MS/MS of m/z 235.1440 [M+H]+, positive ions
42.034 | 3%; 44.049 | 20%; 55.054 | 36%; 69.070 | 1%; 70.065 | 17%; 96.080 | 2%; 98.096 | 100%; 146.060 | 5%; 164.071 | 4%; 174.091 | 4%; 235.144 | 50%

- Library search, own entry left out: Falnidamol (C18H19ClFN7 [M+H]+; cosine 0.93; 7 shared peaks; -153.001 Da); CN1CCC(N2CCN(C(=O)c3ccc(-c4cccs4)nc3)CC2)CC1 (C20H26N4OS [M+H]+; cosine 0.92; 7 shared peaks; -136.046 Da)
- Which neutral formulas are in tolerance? C13H18N2O2 (-0.4 ppm), C8H19ClN6 (+3.2 ppm), C6H18N8S (-3.4 ppm)
- Formula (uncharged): C13H18N2O2
- Annotation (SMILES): CN1CCC(Nc2ccccc2C(=O)O)CC1
- Compound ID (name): 2-[(1-methylpiperidin-4-yl)amino]benzoic acid
- Which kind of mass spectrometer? Orbitrap ID-X
- Which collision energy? merged NCE 20/30/60
